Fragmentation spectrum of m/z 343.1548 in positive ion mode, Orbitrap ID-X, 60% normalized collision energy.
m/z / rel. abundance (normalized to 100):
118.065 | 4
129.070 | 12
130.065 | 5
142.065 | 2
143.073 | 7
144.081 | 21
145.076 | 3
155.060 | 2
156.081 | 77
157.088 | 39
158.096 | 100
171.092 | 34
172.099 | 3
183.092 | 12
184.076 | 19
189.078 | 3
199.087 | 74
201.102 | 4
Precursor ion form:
[M+H]+
Theoretical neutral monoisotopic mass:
342.1481
Possible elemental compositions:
C13H28ClN2O4P (0.0 ppm), C12H24ClFN4O4 (+1.5 ppm), C21H18N4O (-1.6 ppm), C14H24F2O7 (-4.3 ppm); 27 CHNOPSFCl formulas within 5 ppm
Top-ranked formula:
C21H18N4O
Which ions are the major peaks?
199.087 C12H11N2O+, 171.092 C11H11N2+, 158.096 C11H12N+, 157.088 C11H11N+, 156.081 C11H10N+
Inferred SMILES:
Cc1ccc2nc(C)c(C(=O)NN=Cc3c[nH]c4ccccc34)cc2c1
